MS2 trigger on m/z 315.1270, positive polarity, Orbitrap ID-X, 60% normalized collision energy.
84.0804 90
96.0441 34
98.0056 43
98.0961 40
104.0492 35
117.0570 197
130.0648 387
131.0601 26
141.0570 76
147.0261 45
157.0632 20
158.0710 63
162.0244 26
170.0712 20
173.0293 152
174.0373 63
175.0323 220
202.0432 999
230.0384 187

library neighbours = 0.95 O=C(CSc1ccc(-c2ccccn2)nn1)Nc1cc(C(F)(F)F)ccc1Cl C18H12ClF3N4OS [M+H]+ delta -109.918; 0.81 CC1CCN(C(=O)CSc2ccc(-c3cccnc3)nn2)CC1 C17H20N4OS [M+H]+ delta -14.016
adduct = [M+H]+
formula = C16H18N4OS
diagnostic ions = 84.0804 = tetrahydropyridinium (piperidine type)
groups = amide; thioether; pyridine; piperidine
smiles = O=C(CSc1ccc(-c2ccccn2)nn1)N1CCCCC1
